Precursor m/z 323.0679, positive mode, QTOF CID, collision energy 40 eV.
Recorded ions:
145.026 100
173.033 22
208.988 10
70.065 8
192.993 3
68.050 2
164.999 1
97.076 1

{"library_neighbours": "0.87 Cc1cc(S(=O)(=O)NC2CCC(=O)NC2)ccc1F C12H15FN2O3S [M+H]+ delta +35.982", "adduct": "[M+H]+", "candidate_formulas": "C12H13F3N2O3S (+2.3 ppm), C12H8F2N6O3 (-6.1 ppm), C9H14N4O7S (+7.2 ppm), C7H11F5N6OS (-9.0 ppm); 96 CHNOPSFCl formulas within 10 ppm", "formula": "C12H13F3N2O3S", "fragments": "208.988 C7H4F3O2S+, 145.026 C7H4F3+, 70.065 C4H8N+", "rdbe": "6", "groups": "amide, sulfonamide, benzene ring, trifluoromethyl", "smiles": "C=CCN(CC(N)=O)S(=O)(=O)c1cccc(C(F)(F)F)c1"}
